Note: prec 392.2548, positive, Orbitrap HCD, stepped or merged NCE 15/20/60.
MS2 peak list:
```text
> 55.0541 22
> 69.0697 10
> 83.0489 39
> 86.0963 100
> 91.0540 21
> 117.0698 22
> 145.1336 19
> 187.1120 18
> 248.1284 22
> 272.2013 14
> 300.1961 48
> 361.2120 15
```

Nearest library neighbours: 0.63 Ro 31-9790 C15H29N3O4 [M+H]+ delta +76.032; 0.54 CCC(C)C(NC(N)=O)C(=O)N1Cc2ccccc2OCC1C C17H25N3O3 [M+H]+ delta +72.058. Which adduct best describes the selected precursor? [M+H]+. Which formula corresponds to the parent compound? C21H33N3O4. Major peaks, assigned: 300.1961 C19H26NO2+; 117.0698 C9H9+; 86.0963 C5H12N+. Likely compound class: Peptidomimetics / Hybrid peptides. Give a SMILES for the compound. CNC(=O)C(NC(=O)C(CCCc1ccccc1)C(C)N(O)C=O)C(C)(C)C.
